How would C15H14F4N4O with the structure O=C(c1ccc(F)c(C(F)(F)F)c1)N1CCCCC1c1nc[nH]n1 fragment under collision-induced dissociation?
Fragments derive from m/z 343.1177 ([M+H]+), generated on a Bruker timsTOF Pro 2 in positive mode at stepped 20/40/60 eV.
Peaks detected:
[84.0817,6] / [136.0877,12] / [163.0174,55] / [191.0130,100] / [274.0796,3] / [343.1190,67]
